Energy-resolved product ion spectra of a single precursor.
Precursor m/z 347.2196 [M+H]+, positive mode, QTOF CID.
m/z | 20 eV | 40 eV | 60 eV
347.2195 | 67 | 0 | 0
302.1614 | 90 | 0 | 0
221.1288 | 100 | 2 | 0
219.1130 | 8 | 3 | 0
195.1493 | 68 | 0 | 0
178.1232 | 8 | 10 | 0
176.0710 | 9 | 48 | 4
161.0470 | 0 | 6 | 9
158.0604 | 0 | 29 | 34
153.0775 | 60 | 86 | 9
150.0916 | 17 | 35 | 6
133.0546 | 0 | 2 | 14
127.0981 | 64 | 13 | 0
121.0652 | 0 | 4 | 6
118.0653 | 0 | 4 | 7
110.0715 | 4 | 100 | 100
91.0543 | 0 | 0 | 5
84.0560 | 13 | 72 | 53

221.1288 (C12H17N2O2+) is most intense at low collision energy but is overtaken by 110.0715 (C5H8N3+) at high collision energy.
Annotated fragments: 302.1614 C15H20N5O2+, 221.1288 C12H17N2O2+, 195.1493 C11H19N2O+, 178.1232 C11H16NO+, 176.0710 C10H10NO2+, 158.0604 C10H8NO+, 153.0775 C6H9N4O+, 150.0916 C9H12NO+
Molecular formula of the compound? C17H26N6O2
Predicted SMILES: COc1cccc(C(CNC(=O)NC(C)c2nncn2C)N(C)C)c1
